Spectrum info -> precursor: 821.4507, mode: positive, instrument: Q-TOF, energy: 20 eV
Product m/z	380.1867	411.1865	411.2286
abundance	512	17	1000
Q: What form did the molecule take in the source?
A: [2M+H]+
Q: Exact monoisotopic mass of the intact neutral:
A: 410.2206
Q: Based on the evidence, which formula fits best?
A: C24H30N2O4
Q: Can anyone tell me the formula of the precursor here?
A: C48H61N4O8+
Q: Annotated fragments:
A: 411.2286 C24H31N2O4+; 380.1867 C23H26NO4+
Q: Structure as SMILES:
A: CNC(=O)CN(CC12CC3CC(CC(C)(C3)C1)C2)C(=O)c1cccc2c1OC(=O)C2
